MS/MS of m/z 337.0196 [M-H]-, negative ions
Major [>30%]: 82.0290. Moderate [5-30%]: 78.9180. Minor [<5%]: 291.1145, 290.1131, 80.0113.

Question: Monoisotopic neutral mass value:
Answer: 338.0266
Question: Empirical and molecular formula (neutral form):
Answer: C14H15BrN2O3
Question: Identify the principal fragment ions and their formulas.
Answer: 82.0290 C4H4NO-; 78.9180 Br-
Question: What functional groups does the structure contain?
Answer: carboxylic acid, tertiary amine, benzene ring, aryl bromide
Question: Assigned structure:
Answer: c1(Br)cccc(CN(CC(=O)O)Cc2nocc2C)c1
Question: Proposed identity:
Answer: 2-{[(3-bromophenyl)methyl][(4-methyl-1,2-oxazol-3-yl)methyl]amino}acetic acid
Question: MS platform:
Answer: Bruker timsTOF Pro 2
Question: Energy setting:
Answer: 40 eV
Question: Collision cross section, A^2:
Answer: 193.8
